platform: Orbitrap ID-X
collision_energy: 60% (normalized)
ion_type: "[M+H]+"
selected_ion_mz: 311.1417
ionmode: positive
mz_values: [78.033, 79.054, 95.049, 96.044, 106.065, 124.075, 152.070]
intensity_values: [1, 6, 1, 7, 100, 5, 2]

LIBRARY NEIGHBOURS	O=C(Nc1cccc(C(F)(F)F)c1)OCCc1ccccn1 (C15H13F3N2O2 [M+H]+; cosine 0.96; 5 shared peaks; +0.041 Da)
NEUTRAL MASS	310.1351
FORMULA	C15H22N2O3S
FRAGMENTS	106.065 C7H8N+, 96.044 C5H6NO+, 79.054 C6H7+
SMILES	CCc1cccnc1C(=O)N1CCCC(S(C)(=O)=O)CC1
